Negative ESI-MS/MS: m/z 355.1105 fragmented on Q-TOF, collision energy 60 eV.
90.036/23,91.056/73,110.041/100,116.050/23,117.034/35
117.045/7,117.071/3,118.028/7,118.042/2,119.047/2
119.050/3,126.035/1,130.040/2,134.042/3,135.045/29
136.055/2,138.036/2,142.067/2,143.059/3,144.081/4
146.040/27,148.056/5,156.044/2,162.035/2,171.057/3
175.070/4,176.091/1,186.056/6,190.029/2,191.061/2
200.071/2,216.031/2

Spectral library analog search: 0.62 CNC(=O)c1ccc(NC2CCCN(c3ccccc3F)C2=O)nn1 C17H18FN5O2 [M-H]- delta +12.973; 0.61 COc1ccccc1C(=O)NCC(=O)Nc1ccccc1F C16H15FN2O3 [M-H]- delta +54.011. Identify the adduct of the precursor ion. [M-H]-. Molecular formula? C19H17FN2O4. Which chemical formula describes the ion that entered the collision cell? C19H16FN2O4-. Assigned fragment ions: 117.034 C8H5O-, 110.041 C6H5FN-, 91.056 C7H7-. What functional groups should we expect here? carboxylic acid, amide, lactam, benzene ring, aryl fluoride. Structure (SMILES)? O=C(Cc1cccc(C(=O)O)c1)NC1CCN(c2ccccc2F)C1=O.
